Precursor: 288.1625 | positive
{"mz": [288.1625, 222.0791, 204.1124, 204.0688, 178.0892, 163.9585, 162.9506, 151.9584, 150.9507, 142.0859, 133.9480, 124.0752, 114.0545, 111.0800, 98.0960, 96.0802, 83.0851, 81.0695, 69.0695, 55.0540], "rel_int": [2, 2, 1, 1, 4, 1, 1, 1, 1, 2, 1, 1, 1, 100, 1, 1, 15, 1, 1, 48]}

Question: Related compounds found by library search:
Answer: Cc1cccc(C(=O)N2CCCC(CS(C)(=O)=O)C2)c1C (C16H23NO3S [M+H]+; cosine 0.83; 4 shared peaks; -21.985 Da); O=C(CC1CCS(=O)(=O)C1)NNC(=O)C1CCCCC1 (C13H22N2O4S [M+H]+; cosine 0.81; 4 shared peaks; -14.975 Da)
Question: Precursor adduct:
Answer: [M+H]+
Question: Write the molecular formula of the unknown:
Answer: C14H25NO3S
Question: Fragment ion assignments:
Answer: 178.0892 C7H16NO2S+; 111.0800 C7H11O+; 83.0851 C6H11+; 55.0540 C4H7+
Question: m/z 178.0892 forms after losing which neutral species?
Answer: C7H10O
Question: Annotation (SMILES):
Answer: CCCC1(C(=O)N2CCCC(S(C)(=O)=O)CC2)CC1
Question: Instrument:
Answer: Orbitrap ID-X
Question: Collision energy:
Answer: 30% (normalized)
